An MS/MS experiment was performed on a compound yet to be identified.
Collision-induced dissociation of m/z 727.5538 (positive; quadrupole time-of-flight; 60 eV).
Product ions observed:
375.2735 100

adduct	[2M+Na]+
formula	C19H36N4O2
groups	amide; secondary amine; tertiary amine; piperazine; pyrrolidine
smiles	CC1CCC(C)N1CCN1CCN(C(=O)CNCC2CCCO2)CC1
